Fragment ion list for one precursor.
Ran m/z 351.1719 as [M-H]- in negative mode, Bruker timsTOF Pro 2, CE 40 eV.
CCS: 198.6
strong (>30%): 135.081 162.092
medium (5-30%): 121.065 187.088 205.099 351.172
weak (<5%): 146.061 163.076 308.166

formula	C21H24N2O3
smiles	Cc1ccc2c(c1C)OCC2NC(=O)c1cc2c([nH]c1=O)CCCCC2
name	N-(6,7-dimethyl-2,3-dihydro-1-benzofuran-3-yl)-2-oxo-1H,2H,5H,6H,7H,8H,9H-cyclohepta[b]pyridine-3-carboxamide
